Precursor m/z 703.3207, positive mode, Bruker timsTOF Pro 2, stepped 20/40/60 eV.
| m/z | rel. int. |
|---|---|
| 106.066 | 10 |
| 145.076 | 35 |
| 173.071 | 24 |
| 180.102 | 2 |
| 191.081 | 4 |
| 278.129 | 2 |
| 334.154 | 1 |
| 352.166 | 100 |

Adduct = [2M+H]+
Formula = C20H21N3O3
Precursor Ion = C40H43N6O6+
Fragments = 352.166 C20H22N3O3+, 173.071 C10H9N2O+, 145.076 C9H9N2+
Smiles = CC(Cc1ccc(NC(=O)Cc2nn(C)c3ccccc23)cc1)C(=O)O
Name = 2-methyl-3-{4-[2-(1-methyl-1H-indazol-3-yl)acetamido]phenyl}propanoic acid
